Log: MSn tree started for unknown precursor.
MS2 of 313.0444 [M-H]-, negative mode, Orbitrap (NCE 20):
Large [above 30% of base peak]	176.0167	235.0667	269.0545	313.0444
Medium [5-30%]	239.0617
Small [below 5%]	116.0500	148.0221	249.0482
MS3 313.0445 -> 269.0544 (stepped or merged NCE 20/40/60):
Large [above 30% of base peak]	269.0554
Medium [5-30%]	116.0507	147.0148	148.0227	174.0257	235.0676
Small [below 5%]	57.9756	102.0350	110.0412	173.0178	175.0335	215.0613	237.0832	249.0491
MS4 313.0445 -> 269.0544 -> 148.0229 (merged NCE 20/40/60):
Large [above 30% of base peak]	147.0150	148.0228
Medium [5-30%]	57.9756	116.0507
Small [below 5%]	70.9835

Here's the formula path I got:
C16H10FN2O2S- -(CO2)-> C15H10FN2S- -(C7H4FN)-> C8H6NS-
{"formula": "C16H11FN2O2S", "smiles": "c1ccc(N2C(=O)CSC23C(=O)Nc2ccccc23)cc1F"}
